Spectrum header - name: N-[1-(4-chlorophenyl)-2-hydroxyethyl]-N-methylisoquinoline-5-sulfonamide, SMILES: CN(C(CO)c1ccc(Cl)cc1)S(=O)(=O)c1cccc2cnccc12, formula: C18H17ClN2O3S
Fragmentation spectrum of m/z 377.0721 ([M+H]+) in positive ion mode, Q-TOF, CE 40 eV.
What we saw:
strong (>30%): 223.054 129.058
medium (5-30%): 146.061 194.028
weak (<5%): 145.053
